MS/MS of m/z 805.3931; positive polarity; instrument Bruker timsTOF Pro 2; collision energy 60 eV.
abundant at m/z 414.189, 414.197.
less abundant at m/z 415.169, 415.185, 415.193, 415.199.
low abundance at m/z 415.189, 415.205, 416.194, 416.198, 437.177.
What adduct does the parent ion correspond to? [2M+Na]+
What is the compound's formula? C22H25N5O2
